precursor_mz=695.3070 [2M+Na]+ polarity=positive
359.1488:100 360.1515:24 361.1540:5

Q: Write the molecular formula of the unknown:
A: C19H20N4O2
Q: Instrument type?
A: Bruker timsTOF Pro 2
Q: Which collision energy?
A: 40 eV
Q: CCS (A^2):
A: 259.2
